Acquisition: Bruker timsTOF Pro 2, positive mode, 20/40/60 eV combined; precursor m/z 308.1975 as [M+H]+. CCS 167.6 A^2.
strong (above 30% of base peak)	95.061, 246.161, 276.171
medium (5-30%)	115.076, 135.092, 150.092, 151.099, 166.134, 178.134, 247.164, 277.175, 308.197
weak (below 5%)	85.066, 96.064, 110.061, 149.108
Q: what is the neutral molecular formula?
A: C16H25N3O3
Q: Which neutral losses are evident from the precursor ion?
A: CH4O (methanol) to 276.171
Q: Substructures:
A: amide, methoxy, pyrrolidine, pyrazole
Q: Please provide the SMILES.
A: COC1(C(=O)N2CCC(Cc3cnn(C)c3)C2)CCOCC1
